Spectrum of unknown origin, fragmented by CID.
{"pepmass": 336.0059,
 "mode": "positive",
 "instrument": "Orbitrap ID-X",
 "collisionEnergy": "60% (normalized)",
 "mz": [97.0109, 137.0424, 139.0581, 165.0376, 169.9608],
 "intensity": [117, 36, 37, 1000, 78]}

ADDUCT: [M+H]+
NEUTRAL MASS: 334.9979
FRAGMENTS: 169.9608 C6H5BrN+, 165.0376 C9H9OS+, 139.0581 C8H11S+, 137.0424 C8H9S+, 97.0109 C5H5S+
FORMULA: C15H14BrNOS
RDBE: 9
SMILES: O=C(Nc1ccc(Br)cc1)c1cc2c(s1)CCCC2
NAME: N-(4-bromophenyl)-4,5,6,7-tetrahydro-1-benzothiophene-2-carboxamide
